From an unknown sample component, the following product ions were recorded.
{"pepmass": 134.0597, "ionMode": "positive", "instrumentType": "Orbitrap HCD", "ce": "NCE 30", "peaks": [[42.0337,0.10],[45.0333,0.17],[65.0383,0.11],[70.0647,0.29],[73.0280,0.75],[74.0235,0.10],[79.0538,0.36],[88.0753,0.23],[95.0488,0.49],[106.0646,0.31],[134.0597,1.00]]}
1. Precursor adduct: [M+H-2H2O]+
2. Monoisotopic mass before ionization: 169.0739
3. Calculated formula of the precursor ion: C8H8NO+
4. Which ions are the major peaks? 106.0646 C7H8N+
5. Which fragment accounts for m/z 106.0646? C7H8N+
6. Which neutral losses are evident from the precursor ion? CO (carbon monoxide) to 106.0646
7. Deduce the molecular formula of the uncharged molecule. C8H11NO3
8. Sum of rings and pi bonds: 4
9. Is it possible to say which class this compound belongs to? Pyridoxines
10. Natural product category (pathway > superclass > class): Alkaloids > Nicotinic acid alkaloids
11. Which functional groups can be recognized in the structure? alcohol, pyridine
12. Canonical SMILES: Cc1ncc(CO)c(CO)c1O
13. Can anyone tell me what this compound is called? pyridoxine
14. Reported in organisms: Homo sapiens, Escherichia coli
